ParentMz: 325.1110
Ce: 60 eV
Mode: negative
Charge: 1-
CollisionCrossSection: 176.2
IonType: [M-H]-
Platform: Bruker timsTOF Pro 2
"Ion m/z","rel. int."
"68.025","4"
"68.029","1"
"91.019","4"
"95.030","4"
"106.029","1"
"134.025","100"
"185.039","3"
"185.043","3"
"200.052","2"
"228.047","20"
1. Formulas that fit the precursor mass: C9H17ClF2N8O (+0.3 ppm), C17H15FN4O2 (+1.1 ppm), C14H19ClF4N2 (+3.0 ppm), C20H22S2 (+6.1 ppm); 56 CHNOPSFCl formulas within 10 ppm
2. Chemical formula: C17H15FN4O2
3. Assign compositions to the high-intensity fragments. 228.047 C13H7FNO2-; 134.025 C7H4NO2-; 95.030 C6H4F-; 91.019 C6H3O-; 68.025 C2H2N3-
4. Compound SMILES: O=C(Nc1cccc(OCCn2cncn2)c1)c1ccc(F)cc1
